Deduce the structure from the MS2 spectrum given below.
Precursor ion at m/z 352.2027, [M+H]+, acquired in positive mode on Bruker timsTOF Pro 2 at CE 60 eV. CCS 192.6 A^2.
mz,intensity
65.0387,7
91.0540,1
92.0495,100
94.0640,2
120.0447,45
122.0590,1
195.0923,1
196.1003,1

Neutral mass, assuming [M+H]+: 352.2027 - 1.0073 = 351.1954 Da.
formula_candidates=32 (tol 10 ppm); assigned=C21H25N3O2; error=+2.1 ppm; rdbe=11
Assign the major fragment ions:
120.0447 C7H6NO+, loss of C14H20N2O
92.0495 C6H6N+, loss of C15H20N2O2
65.0387 C5H5+, loss of C16H21N3O2
Substructure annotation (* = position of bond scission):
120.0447 *C(=O)c1ccc(C)nc1
92.0495 *c1ccc(C)nc1
With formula C21H25N3O2, the structure that explains the spectrum is Cc1ccc(N(CC(=O)N2CCCCC2)C(=O)c2ccc(C)nc2)cc1.
